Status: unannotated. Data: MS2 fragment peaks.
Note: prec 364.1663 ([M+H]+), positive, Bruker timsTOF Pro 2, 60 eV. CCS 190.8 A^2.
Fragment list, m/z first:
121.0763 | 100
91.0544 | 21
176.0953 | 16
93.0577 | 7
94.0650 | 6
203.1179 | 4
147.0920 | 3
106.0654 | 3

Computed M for [M+H]+: 364.1663 - 1.0073 = 363.1590
Accurate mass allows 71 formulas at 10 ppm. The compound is C21H21N3O3 (+2.0 ppm, 13 rings plus double bonds).
My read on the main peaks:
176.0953 C10H12N2O+, loss of C11H10NO2
121.0763 C7H9N2+, loss of C14H13NO3
94.0650 C6H8N+, loss of C15H14N2O3
93.0577 C6H7N+, loss of C15H15N2O3
91.0544 C7H7+, loss of C14H15N3O3; benzyl/tropylium
We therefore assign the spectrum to c1ccccc1CN1C(=O)CC(Nc2ccc(N3CCCC3=O)cc2)C1=O, a compound of formula C21H21N3O3.
